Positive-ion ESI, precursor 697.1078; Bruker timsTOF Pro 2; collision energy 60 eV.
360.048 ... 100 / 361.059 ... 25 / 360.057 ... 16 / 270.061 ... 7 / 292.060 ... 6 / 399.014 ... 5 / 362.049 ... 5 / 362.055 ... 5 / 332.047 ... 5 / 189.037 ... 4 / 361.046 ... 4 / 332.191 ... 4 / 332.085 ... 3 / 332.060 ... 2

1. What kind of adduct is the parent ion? [2M+Na]+
2. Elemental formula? C13H14F3NO4S
3. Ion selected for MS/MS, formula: C26H28F6N2NaO8S2+
